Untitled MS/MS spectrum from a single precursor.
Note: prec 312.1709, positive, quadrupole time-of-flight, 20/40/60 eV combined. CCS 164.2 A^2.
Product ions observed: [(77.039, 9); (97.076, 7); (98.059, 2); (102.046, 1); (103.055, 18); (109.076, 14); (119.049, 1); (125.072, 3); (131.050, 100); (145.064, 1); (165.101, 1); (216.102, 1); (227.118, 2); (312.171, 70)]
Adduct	[M+H]+
Formula	C18H21N3O2
Smiles	Cc1c(C2OCCC2NCc2coc3ccccc23)cnn1C
